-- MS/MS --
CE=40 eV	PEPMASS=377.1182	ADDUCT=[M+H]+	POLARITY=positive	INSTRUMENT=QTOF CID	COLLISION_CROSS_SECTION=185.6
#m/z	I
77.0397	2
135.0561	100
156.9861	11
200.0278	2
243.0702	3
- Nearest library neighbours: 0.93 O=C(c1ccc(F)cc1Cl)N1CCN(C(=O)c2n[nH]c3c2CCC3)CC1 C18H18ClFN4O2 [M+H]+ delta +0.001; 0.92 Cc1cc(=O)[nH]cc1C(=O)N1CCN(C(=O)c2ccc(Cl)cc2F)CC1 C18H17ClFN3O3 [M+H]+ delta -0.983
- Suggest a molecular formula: C18H18ClFN4O2
- Identify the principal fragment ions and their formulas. 156.9861 C7H3ClFO+
- To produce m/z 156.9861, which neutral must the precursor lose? C11H16N4O
- What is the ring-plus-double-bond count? 11
- What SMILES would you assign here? O=C(c1n[nH]c2c1CCC2)N1CCN(C(=O)c2c(F)cccc2Cl)CC1
